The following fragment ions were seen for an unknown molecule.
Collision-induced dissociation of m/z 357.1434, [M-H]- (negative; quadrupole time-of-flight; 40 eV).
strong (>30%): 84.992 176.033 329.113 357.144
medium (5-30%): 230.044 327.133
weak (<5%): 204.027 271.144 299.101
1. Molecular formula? C17H21F3N2O3
2. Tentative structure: O=C(Nc1cccc(OC(F)(F)F)c1)C1COCCN1CC1CCC1
